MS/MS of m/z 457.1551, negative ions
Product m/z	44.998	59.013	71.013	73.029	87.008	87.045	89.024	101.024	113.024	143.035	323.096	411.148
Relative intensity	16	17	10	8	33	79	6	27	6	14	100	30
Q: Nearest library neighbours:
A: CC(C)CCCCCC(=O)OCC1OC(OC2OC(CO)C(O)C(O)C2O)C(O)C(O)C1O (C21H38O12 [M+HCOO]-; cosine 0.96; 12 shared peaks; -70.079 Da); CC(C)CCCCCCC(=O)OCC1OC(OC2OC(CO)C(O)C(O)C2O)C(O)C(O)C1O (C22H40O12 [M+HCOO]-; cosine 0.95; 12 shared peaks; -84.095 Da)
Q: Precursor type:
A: [M+HCOO]-
Q: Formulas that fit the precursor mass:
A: C16H28O12 (-2.9 ppm), C23H25ClN2O3 (+3.7 ppm), C18H22F6N2O2 (-4.0 ppm), C15H26ClF5N2O3 (+4.1 ppm); 77 CHNOPSFCl formulas within 5 ppm
Q: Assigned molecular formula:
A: C16H28O12
Q: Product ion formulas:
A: 411.148 C16H27O12-; 323.096 C12H19O10-; 143.035 C6H7O4-; 101.024 C4H5O3-; 87.045 C4H7O2-; 87.008 C3H3O3-; 59.013 C2H3O2-; 44.998 CHO2-
Q: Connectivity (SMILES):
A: CC(C)C(=O)OCC1OC(OC2OC(CO)C(O)C(O)C2O)C(O)C(O)C1O
Q: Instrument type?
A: Orbitrap ID-X
Q: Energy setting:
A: stepped or merged NCE 20/30/60
